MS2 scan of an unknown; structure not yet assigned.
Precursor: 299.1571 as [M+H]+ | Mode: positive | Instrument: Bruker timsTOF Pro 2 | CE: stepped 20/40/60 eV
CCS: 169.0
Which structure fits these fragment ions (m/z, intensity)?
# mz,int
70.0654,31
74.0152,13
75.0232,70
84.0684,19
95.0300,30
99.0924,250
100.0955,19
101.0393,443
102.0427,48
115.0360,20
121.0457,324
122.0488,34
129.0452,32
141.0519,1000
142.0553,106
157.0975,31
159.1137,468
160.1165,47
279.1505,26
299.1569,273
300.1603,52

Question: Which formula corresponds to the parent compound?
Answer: C15H20F2N2O2
Question: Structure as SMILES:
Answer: CC(c1ccc(F)cc1F)N1CCN(CCC(=O)O)CC1
